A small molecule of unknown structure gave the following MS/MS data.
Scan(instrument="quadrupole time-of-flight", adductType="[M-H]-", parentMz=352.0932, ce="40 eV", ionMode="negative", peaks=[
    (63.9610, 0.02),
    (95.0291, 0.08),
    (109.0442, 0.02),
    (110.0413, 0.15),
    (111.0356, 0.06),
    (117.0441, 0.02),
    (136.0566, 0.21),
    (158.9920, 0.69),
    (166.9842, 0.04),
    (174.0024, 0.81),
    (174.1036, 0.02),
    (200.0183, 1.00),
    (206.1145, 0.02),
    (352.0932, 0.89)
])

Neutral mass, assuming [M-H]-: 352.0932 + 1.0073 = 353.1005 Da.
Of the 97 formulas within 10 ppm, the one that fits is C16H17F2N3O2S (-1.4 ppm, RDBE 9).
Interpreting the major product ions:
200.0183 C8H7FNO2S-, loss of C8H9FN2
166.9842 C7H2FNOS-, loss of C9H14FN2O
158.9920 C6H4FO2S-, loss of C10H12FN3
136.0566 C8H7FN-, loss of C8H9FN2O2S
111.0356 C5H4FN2-, loss of C11H12FNO2S
110.0413 C6H5FN-, loss of C10H11FN2O2S
Which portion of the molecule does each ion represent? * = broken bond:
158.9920 *S(=O)(=O)c1ccc(F)cc1
111.0356 *N(*)c1ncccc1F
Match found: C16H17F2N3O2S / O=S(=O)(NC1CCN(c2ncccc2F)CC1)c1ccc(F)cc1
